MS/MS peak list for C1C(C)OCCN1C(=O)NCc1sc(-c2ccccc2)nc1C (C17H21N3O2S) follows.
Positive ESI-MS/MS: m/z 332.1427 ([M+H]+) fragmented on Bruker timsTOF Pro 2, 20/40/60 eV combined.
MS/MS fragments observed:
(104.051 | 0.023)
(176.054 | 0.026) = C10H10NS+
(188.054 | 0.144) = C11H10NS+
(189.061 | 0.242) = C11H11NS+
(231.060 | 1.000) = C12H11N2OS+
(332.144 | 0.540) = C17H22N3O2S+
CCS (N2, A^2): 184.0
